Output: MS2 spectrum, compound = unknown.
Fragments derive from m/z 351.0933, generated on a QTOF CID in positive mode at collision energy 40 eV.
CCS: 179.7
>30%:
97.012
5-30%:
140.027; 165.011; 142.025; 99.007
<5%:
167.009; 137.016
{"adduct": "[M+H]+", "fragments": "140.027 C7H7ClN+, 97.012 C5H5S+", "formula": "C17H19ClN2O2S", "rdbe": "9", "groups": "amide, benzene ring, thiophene, aryl chloride", "smiles": "CC(=O)NC(CC(=O)N(C)Cc1cccs1)c1ccc(Cl)cc1", "name": "3-(4-chlorophenyl)-3-acetamido-N-methyl-N-[(thiophen-2-yl)methyl]propanamide"}
